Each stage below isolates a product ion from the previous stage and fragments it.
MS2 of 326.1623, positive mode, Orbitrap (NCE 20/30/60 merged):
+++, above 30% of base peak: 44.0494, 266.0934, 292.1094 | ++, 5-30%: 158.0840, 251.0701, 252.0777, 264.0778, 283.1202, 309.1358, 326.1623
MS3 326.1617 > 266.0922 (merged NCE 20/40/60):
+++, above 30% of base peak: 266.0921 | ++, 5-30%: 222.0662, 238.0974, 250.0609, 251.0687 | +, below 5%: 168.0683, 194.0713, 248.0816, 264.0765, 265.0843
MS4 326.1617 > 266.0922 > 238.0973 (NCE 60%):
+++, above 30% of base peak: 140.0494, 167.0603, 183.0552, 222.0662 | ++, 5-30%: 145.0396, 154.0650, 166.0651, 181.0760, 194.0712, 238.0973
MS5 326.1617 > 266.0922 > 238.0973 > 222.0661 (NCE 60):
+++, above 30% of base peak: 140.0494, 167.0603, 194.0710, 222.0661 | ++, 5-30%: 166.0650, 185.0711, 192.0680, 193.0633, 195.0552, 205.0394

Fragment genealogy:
C17H20N5O2+ -(C2H8N2)-> C15H12N3O2+ -(CO)-> C14H12N3O+ -(CH4)-> C13H8N3O+
Which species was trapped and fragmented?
[M+H]+
Composition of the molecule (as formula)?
C17H19N5O2
Into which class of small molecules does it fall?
Isoquinoline quinones
Name:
Pixantrone
Structure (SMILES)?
NCCNc1ccc(NCCN)c2c1C(=O)c1ccncc1C2=O
